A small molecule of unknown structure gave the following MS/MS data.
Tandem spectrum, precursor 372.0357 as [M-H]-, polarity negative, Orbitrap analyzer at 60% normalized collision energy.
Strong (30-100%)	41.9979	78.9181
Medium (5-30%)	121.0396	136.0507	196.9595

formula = C17H16BrN3O2
smiles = CCC1=NN(C(=O)c2ccncc2)C(O)(c2ccc(Br)cc2)C1
